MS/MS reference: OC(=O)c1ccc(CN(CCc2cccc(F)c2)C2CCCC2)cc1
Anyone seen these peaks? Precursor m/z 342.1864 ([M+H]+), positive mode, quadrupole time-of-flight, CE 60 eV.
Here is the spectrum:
77.039 : 16%
79.055 : 4%
91.054 : 2%
103.055 : 6%
107.050 : 100%
123.061 : 3%
135.044 : 38%
